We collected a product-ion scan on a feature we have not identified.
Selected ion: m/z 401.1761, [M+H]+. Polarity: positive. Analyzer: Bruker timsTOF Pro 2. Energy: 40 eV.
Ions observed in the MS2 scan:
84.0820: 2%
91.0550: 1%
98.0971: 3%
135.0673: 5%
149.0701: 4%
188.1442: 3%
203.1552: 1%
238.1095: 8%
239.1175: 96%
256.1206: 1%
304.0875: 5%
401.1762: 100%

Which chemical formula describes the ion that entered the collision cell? C19H25N6O2S+. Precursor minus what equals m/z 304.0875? C6H11N. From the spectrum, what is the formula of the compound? C19H24N6O2S. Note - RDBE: 11. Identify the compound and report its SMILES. Cc1nnc2ccc(NCc3ccc(S(=O)(=O)N4CCCC(C)C4)cc3)nn12.
